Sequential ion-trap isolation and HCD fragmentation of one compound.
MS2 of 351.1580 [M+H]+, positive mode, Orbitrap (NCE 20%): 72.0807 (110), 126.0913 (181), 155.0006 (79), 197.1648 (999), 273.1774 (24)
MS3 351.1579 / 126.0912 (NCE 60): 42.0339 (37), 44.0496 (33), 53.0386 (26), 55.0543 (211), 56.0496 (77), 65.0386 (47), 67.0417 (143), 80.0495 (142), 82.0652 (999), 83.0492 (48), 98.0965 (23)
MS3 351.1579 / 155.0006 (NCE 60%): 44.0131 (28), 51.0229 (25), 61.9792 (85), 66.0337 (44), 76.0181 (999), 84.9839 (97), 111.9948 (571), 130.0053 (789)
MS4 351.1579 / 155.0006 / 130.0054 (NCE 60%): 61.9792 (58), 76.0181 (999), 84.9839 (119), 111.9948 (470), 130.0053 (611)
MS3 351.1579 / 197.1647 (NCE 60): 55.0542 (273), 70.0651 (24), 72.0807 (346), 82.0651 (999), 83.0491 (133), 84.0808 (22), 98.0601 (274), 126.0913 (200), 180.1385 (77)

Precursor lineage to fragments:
C17H24ClN4O2+, minus C10H12ClN3O gives C7H12NO+
C17H24ClN4O2+, minus C11H20N2O gives C6H4ClN2O+
C17H24ClN4O2+, minus C6H3ClN2O gives C11H21N2O+
- What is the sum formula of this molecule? C17H23ClN4O2
- Structure, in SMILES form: O=C(CC1CCN(C(=O)Nc2cc(Cl)ccn2)CC1)N1CCCC1
